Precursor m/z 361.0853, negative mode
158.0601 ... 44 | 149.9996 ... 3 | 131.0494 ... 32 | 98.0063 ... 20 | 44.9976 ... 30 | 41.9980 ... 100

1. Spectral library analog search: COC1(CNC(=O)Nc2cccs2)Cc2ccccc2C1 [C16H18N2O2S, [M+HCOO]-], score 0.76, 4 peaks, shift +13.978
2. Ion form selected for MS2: [M+HCOO]-
3. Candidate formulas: C8H20N4O5S2 (-1.3 ppm), C16H16N2O3S (-3.4 ppm), C14H15F3N2OS (+4.4 ppm); 32 CHNOPSFCl formulas within 5 ppm
4. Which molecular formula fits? C16H16N2O3S
5. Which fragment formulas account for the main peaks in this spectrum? 158.0601 C10H8NO-; 131.0494 C9H7O-; 98.0063 C4H4NS-; 41.9980 CNO-
6. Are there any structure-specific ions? 41.9980 = cyanate
7. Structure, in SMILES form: COC(CNC(=O)Nc1cccs1)c1cc2ccccc2o1
8. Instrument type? Orbitrap ID-X
9. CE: NCE 60
